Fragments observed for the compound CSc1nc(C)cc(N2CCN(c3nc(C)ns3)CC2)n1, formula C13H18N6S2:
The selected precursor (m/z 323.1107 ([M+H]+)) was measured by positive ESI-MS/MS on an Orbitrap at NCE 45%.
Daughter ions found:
100.021 | 3 / 101.017 | 5 / 127.032 | 15 / 134.071 | 3 / 136.087 | 9 / 142.043 | 13 / 155.064 | 2 / 162.103 | 3 / 168.059 | 22 / 182.075 | 100 / 208.090 | 28 / 223.101 | 3 / 234.081 | 3 / 250.112 | 21 / 323.111 | 30
